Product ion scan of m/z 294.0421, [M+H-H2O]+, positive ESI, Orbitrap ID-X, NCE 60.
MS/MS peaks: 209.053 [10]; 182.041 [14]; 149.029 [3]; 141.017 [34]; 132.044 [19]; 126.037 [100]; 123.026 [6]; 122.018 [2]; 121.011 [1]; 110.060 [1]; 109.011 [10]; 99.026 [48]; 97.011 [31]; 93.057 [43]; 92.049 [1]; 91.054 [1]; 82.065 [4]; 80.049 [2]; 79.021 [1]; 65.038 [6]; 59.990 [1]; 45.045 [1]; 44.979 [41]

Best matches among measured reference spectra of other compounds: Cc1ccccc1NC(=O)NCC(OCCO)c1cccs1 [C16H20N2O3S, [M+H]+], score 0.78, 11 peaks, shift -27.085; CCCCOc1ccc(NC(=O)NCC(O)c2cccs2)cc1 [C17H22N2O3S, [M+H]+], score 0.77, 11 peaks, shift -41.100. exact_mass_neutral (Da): 311.0450. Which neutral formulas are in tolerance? C14H14FNO2S2 (+1.3 ppm), C8H12Cl2FN7O (-3.4 ppm), C9H10ClN9S (-4.7 ppm), C17H13NOS2 (+4.9 ppm); 32 CHNOPSFCl formulas within 5 ppm. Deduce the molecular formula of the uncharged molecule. C14H14FNO2S2. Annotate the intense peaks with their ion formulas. 141.017 C7H6FS+; 126.037 C6H8NS+; 99.026 C5H7S+; 97.011 C5H5S+; 44.979 CHS+. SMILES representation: O=C(CSc1ccc(F)cc1)NCC(O)c1ccsc1.
